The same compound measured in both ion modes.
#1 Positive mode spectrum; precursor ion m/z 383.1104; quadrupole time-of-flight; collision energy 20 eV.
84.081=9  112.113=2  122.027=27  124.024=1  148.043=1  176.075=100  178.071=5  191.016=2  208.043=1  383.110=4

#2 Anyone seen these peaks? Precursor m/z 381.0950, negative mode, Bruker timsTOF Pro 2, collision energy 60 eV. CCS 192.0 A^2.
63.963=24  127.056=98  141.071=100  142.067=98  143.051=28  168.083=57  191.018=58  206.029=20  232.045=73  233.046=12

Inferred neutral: 382.1031 from 383.1104 as [M+H]+; 382.1023 from 381.0950 as [M-H]-
Question: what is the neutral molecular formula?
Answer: C17H22N2O4S2
Question: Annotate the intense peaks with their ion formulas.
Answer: from the [M+H]+ precursor, 176.075 C7H14NO2S+, 122.027 C3H8NO2S+, 84.081 C5H10N+
Question: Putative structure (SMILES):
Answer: O=S(=O)(CC)N1CCC(NS(=O)(=O)c2ccc3ccccc3c2)CC1
